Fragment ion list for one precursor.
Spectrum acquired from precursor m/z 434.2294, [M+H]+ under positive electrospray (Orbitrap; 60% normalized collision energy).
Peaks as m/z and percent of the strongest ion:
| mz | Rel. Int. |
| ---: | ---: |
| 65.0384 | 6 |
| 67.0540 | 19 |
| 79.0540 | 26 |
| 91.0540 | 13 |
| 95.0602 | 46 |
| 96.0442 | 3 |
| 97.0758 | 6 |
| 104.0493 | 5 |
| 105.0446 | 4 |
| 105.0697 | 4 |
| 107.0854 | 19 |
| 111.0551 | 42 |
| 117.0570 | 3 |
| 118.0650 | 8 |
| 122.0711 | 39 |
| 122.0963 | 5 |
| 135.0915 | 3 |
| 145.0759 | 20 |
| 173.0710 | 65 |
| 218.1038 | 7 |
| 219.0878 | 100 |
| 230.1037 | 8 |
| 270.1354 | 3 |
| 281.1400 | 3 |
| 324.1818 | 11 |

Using [M+H]+, the arithmetic 434.2294 - 1.0073 gives 433.2221 Da for M.
Neutral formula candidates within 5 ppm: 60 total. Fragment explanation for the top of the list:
C23H35N3OS2 -0.1 ppm, 72%
C23H27N7O2 -1.2 ppm, 100%
C18H27F4N7O +1.9 ppm, 73%
C22H31N3O6 +1.9 ppm, 73%
C18H30F3N7S -3.3 ppm, 70%
Top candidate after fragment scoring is C23H27N7O2 at -1.2 ppm with RDBE 14.
Assigned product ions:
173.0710 C10H9N2O+, loss of C13H19N5O
145.0759 C9H9N2+, loss of C14H19N5O2
122.0711 C6H8N3+, loss of C17H20N4O2
111.0551 C5H7N2O+, loss of C18H21N5O
107.0854 C8H11+, loss of C15H17N7O2
95.0602 C5H7N2+, loss of C18H21N5O2
91.0540 C7H7+, loss of C16H21N7O2
79.0540 C6H7+, loss of C17H21N7O2
67.0540 C5H7+, loss of C18H21N7O2
Product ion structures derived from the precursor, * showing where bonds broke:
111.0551 *Oc1ncc(C)cn1
95.0602 *n1nc(C)cc1C
Confirmed: Cc1cnc(OCC23CCCC2CN(C(=O)c2ccc(-n4nc(C)cc4C)nn2)C3)nc1 (C23H27N7O2).
